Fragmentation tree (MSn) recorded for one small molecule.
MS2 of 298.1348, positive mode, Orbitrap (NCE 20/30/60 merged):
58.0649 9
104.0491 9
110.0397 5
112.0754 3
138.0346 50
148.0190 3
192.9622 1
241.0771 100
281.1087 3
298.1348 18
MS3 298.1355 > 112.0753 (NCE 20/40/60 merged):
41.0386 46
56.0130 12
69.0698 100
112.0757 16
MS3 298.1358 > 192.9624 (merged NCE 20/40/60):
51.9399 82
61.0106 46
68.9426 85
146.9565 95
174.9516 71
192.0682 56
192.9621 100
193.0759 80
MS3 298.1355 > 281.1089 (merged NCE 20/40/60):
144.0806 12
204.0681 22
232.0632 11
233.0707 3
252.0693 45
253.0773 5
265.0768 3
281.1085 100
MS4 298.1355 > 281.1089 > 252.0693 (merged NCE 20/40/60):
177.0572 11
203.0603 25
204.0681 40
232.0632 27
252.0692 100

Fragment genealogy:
C17H17FN3O+ -(H3N)-> C17H14FN2O+ -(C2H5)-> C15H9FN2O+
1. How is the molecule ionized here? [M+H]+
2. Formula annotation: C17H16FN3O
3. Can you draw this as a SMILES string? CCC(N)c1nc2cccc(F)c2c(=O)n1-c1ccccc1
